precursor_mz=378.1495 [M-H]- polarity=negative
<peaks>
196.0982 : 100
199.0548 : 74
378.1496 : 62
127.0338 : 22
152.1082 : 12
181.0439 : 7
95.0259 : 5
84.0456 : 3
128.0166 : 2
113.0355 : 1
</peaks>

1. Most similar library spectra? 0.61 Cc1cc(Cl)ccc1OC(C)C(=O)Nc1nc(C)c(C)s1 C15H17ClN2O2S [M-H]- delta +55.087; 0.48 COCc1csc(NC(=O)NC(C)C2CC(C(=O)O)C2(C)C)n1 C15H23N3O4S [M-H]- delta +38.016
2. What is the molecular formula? C18H25N3O4S
3. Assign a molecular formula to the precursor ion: C18H24N3O4S-
4. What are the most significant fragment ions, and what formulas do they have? 199.0548 C8H11N2O2S-; 196.0982 C10H14NO3-; 181.0439 C8H9N2OS-; 152.1082 C9H14NO-; 127.0338 C5H7N2S-
5. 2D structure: Cc1nc(NC(=O)C(C)OC(=O)C2CCN(C(=O)C3CC3)CC2)sc1C
6. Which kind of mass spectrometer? Bruker timsTOF Pro 2
7. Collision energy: stepped 20/40/60 eV
8. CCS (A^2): 193.3
